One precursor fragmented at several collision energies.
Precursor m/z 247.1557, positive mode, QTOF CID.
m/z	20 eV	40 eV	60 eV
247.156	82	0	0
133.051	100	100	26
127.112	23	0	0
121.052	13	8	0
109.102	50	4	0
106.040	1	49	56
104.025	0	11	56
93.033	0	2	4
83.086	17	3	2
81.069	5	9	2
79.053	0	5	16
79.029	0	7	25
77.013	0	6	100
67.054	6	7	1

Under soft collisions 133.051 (C6H5N4+) leads; under hard collisions 77.013 (C4HN2+) leads.
{"adduct": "[M+H]+", "fragments": "133.051 C6H5N4+, 127.112 C8H15O+, 121.052 C5H5N4+, 109.102 C8H13+, 106.040 C5H4N3+, 104.025 C5H2N3+, 83.086 C6H11+, 79.053 C6H7+", "formula": "C13H18N4O", "smiles": "CC(C)C1OCCC1CNc1cnc(C#N)cn1", "name": "5-({[(2R,3R)-2-(propan-2-yl)oxolan-3-yl]methyl}amino)pyrazine-2-carbonitrile"}
